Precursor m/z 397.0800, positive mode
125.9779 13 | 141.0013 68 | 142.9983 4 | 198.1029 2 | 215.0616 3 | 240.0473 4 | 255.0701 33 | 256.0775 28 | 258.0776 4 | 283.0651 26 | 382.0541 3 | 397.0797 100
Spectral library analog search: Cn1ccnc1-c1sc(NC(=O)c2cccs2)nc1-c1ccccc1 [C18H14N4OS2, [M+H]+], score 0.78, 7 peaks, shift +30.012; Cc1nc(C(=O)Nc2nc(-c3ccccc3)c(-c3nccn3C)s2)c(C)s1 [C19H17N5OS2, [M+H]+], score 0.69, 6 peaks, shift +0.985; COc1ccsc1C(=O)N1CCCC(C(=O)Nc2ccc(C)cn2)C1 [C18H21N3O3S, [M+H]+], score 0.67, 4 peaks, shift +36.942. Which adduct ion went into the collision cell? [M+H]+. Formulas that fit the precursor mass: C19H16N4O2S2 (+3.2 ppm), C17H20Cl2F2O4 (+5.2 ppm), C11H15ClF2N8O2S (+8.1 ppm); 223 CHNOPSFCl formulas within 10 ppm. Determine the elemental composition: C19H16N4O2S2. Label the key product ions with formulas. 283.0651 C14H11N4OS+, 255.0701 C13H11N4S+, 141.0013 C6H5O2S+. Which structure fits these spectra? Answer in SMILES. COc1ccsc1C(=O)Nc1nc(-c2ccccc2)c(-c2nccn2C)s1. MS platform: Bruker timsTOF Pro 2. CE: stepped 20/40/60 eV. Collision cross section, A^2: 195.5.
